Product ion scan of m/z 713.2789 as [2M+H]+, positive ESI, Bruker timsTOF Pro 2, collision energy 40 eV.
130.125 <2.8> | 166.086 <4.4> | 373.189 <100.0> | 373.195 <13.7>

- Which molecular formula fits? C19H20N2O5
- MS2 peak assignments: 166.086 C9H12NO2+
- Which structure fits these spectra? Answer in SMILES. O=C(COc1ccccc1)NCC(=O)Nc1ccc2c(c1)OCCCO2
